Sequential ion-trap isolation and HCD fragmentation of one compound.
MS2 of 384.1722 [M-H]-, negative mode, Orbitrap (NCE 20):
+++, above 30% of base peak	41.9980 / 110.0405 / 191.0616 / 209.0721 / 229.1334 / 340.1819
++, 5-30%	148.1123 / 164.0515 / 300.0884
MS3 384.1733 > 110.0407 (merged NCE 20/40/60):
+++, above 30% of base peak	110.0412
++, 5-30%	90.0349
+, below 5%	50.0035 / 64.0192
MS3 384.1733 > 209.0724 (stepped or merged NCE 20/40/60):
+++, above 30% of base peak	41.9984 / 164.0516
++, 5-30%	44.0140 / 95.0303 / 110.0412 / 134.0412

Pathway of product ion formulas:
C21H23FN3O3- -(C15H18N2O3)-> C6H5FN-
C21H23FN3O3- -(C8H14FNO2)-> C13H9N2O-
FORMULA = C21H24FN3O3
SMILES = C(NC(=O)Nc1ccc(C(C)(C)C)cc1)C1CN(c2ccc(F)cc2)C(=O)O1
